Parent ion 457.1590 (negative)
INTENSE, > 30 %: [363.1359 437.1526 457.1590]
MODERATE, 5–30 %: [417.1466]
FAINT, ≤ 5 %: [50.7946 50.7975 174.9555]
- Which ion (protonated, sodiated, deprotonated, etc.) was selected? [M-H]-
- Composition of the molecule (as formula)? C22H21F3N6O2
- Molecule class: Benzene and substituted derivatives / Anilides
- Give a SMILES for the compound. C=CC(=O)Nc1cc(C)ccc1Nc1nc(Nc2cc(OC)ncc2C)ncc1C(F)(F)F
- Instrument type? Orbitrap ID-X
- CE: 20% (normalized)
